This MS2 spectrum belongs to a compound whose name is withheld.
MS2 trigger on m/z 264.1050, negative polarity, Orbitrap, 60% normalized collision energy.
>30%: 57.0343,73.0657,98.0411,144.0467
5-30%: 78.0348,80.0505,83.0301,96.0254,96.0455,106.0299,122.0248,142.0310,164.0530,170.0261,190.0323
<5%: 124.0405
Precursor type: [M-H]-
Determine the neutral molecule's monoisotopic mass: 265.1126
Report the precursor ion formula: C11H16F2NO4-
Fragment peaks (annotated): 98.0411 C5H5FN-; 73.0657 C4H9O-; 57.0343 C3H5O-
Which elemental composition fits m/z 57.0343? C3H5O-
Proposed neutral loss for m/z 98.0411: C6H11FO4
Molecular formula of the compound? C11H17F2NO4
Unsaturation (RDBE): 3
Functional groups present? carboxylic acid, carbamate, piperidine
Structure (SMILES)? CC(C)(C)OC(=O)N1CCC(F)(F)CC1C(=O)O
